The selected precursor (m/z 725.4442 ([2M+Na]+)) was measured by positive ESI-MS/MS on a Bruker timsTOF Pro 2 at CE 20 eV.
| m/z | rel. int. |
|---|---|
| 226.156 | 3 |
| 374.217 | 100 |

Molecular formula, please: C17H29N5O3. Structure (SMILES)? CC(C)(C)c1nc(CN2CCN(C(=O)CN3CCOCC3)CC2)no1.
